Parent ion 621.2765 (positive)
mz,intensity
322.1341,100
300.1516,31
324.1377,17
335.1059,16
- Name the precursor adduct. [2M+Na]+
- What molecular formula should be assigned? C17H18FN3O
- Formula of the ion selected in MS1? C34H36F2N6NaO2+
- Instrument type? Bruker timsTOF Pro 2
- Collision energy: 20 eV
- CCS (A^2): 236.6
